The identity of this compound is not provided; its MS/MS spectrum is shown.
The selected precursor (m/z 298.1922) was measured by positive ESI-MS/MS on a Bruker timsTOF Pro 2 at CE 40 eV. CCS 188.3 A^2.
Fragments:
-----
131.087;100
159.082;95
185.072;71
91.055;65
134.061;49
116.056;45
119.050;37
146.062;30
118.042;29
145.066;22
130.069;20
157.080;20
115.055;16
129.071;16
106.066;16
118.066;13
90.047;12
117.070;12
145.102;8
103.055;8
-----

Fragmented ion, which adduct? [M+H]+
Anyone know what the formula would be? C18H23N3O
In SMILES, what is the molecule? c1cncn1Cc1cccc(C(=O)NC2C(C)(C)C2(C)C)c1
